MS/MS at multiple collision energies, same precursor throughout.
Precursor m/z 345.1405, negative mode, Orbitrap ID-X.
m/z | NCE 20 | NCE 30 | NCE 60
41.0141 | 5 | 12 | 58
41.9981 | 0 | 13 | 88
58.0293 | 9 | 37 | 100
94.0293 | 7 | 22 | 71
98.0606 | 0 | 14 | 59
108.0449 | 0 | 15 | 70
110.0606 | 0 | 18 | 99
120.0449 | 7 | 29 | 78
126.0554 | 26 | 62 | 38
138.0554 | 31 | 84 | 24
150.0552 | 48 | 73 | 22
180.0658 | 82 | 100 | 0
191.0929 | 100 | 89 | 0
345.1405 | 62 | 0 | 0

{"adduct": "[M-H]-", "formula": "C13H22N4O7", "smiles": "COC(C(O)CO)C1OC(C(=O)O)=CC(N=C(N)N)C1NC(C)=O", "name": "Laninamivir"}
